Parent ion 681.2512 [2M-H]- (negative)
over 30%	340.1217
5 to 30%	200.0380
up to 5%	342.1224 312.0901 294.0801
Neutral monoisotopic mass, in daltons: 341.1297. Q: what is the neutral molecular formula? C16H23NO5S. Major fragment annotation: 340.1217 C16H22NO5S-, 312.0901 C14H18NO5S-, 294.0801 C14H16NO4S-, 200.0380 C8H10NO3S-. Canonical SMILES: CCOc1cccc(S(=O)(=O)NCC2CCC(C(=O)O)CC2)c1. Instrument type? Bruker timsTOF Pro 2. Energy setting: 40 eV. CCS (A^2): 258.6.
